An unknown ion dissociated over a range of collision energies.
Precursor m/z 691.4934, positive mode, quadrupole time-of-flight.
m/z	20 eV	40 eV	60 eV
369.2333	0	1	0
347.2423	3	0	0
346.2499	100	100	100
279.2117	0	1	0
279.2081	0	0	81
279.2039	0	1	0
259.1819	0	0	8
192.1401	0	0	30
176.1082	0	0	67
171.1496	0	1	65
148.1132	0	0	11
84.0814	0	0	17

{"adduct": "[2M+H]+", "formula": "C20H31N3O2", "name": "4-{4-methyl-1-[4-(1H-pyrrol-1-yl)cyclohexanecarbonyl]pyrrolidin-3-yl}morpholine", "smiles": "CC1CN(C(=O)C2CCC(n3cccc3)CC2)CC1N1CCOCC1"}
